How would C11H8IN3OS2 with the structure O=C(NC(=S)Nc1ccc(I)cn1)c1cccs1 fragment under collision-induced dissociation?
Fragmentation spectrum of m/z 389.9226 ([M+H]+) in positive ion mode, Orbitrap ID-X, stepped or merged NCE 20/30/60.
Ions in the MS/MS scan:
**S (over 30%)** 262.913
**M (5 to 30%)** 110.990	128.016	136.009	203.930	221.941
**W (up to 5%)** 389.923
